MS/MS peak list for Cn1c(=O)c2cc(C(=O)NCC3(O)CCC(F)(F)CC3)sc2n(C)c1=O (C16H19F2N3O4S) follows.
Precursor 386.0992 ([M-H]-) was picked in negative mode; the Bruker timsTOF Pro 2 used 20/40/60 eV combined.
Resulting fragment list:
63.0113;23, 78.0347;96, 80.9799;55, 122.9788;34, 138.0017;58, 179.9994;131 = C7H4N2O2S-, 190.0689;823 = C8H10F2NO2-, 195.0238;995, 386.1001;1000 = C16H18F2N3O4S-
CCS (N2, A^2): 190.5
